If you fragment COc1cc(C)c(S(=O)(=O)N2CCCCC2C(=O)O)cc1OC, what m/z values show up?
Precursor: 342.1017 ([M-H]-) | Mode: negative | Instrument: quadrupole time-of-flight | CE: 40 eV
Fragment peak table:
large: [136.053 [C8H8O2-]; 151.076 [C9H11O2-]; 215.038 [C9H11O4S-]]
medium: [121.030; 200.014]
small: [63.962 [O2S-]; 152.048]
